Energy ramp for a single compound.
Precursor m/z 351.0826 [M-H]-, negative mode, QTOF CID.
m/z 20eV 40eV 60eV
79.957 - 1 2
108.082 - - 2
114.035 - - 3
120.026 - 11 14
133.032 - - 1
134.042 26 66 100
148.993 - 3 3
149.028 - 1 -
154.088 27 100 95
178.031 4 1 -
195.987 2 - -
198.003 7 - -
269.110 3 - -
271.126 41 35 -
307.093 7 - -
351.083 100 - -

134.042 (C8H5FN-) becomes the base peak at high energy, while 351.083 (C16H16FN2O4S-) holds that role at low energy.
Fragments	154.088 C8H12NO2-; 134.042 C8H5FN-; 120.026 C7H3FN-
Formula	C16H17FN2O4S
Smiles	N#Cc1cc(F)ccc1CS(=O)(=O)N1CC2CCCC2C1C(=O)O
